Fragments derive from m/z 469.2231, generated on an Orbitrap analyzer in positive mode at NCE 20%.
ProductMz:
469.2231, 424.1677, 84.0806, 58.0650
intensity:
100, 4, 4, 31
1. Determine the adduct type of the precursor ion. [M+H]+
2. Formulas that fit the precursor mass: C28H28N4O3 (-0.7 ppm), C19H34ClFN4O6 (+1.6 ppm), C21H34ClN6O2P (-2.4 ppm), C16H36F3N4O4PS (+2.4 ppm), C18H29ClF4N8 (+3.9 ppm); 95 CHNOPSFCl formulas within 5 ppm
3. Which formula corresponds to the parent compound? C28H28N4O3
4. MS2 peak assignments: 58.0650 C3H8N+
5. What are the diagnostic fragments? 58.0650 = dimethyliminium
6. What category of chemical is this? Phenylpropanoids and polyketides > Macrolactams
7. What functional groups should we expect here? imide; tertiary amine; benzene ring; indole
8. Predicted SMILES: CN(C)CC1CCn2cc(c3ccccc32)C2=C(C(=O)NC2=O)c2cn(c3ccccc23)CCO1
9. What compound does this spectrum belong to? Ruboxistaurin
